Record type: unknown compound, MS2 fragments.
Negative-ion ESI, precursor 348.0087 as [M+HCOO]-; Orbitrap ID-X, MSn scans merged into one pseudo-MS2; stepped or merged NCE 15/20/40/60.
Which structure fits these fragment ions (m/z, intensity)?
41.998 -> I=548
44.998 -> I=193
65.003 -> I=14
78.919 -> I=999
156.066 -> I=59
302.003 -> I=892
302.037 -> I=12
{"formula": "C11H14BrNO4", "smiles": "C1COCCC1(O)CNC(=O)c1ccc(Br)o1"}
